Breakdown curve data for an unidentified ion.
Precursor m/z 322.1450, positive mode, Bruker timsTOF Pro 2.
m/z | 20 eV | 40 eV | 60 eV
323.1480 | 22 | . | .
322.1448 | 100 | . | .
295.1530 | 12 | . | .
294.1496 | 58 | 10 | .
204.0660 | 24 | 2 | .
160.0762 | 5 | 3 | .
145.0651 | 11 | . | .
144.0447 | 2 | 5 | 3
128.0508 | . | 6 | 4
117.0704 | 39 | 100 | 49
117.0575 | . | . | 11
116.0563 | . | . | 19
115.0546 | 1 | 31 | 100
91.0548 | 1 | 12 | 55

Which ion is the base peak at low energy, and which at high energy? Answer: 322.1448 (C20H20NO3+) and 115.0546 (C9H7+), respectively.
Ion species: [M+H]+
Assign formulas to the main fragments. 294.1496 C19H20NO2+, 204.0660 C11H10NO3+, 145.0651 C10H9O+, 117.0704 C9H9+, 117.0575 C8H7N+, 115.0546 C9H7+, 91.0548 C7H7+
Molecular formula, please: C20H19NO3
Structure, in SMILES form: COC(=O)c1ccc2c(c1)CCN2C(=O)C1(c2ccccc2)CC1
